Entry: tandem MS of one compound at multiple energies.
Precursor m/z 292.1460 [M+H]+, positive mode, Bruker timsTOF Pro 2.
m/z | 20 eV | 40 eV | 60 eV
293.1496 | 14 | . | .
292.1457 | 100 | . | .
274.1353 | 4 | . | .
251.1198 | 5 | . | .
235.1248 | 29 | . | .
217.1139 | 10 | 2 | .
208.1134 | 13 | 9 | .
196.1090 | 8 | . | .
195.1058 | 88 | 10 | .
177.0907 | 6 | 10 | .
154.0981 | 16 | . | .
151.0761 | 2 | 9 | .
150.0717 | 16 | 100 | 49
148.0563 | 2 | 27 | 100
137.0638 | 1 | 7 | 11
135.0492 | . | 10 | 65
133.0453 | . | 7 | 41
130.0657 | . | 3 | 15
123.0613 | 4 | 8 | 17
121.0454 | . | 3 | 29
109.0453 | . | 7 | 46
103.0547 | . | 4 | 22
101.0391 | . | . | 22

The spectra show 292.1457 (C15H19FN3O2+) as the strongest signal at low energy, with 148.0563 (C9H7FN+) taking its place at high energy.
Question: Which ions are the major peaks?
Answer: 208.1134 C12H15FNO+, 195.1058 C11H14FNO+, 150.0717 C9H9FN+, 148.0563 C9H7FN+, 137.0638 C8H8FN+, 135.0492 C8H6FN+, 133.0453 C9H6F+, 130.0657 C9H8N+
Question: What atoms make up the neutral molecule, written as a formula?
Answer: C15H18FN3O2
Question: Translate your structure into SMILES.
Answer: c1(C2CN(Cc3nonc3C)CC(C)O2)ccc(F)cc1
Question: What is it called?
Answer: 2-(4-fluorophenyl)-6-methyl-4-[(4-methyl-1,2,5-oxadiazol-3-yl)methyl]morpholine
